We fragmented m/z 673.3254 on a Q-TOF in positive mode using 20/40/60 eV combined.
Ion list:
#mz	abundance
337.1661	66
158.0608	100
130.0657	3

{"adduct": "[2M+H]+", "fragments": "337.1661 C19H21N4O2+, 158.0608 C10H8NO+, 130.0657 C9H8N+", "formula": "C19H20N4O2", "smiles": "N1(C(=O)c2cccc3c2ccn3C)CCCC1c1noc(C2CC2)n1"}
